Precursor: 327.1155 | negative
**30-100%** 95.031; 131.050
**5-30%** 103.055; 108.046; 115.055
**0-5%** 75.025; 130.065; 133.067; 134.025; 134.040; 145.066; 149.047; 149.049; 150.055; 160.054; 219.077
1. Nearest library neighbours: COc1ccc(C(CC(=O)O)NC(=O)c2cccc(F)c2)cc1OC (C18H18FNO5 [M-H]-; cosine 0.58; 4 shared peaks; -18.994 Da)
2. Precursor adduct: [M-H]-
3. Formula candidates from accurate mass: C18H17FN2O3 (+1.4 ppm), C14H16N8S (+2.8 ppm), C12H18FN6O2P (+4.5 ppm), C16H14F2N6 (-6.2 ppm), C13H23F2O5P (-7.1 ppm); 58 CHNOPSFCl formulas within 10 ppm
4. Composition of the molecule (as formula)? C18H17FN2O3
5. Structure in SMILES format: NC(=O)C(NC(=O)C1OCCc2ccccc21)c1ccc(F)cc1
6. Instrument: Bruker timsTOF Pro 2
7. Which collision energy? 40 eV
8. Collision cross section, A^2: 175.9
